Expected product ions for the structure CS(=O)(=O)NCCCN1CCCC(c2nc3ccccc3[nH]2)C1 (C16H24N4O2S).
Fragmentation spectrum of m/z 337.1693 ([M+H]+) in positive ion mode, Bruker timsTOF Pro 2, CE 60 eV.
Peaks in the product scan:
185.1082, int 34
173.1078, int 87
171.0915, int 20
170.0836, int 25
145.0766, int 100
132.0682, int 79
131.0608, int 51
108.0117, int 33
Collision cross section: 175.2
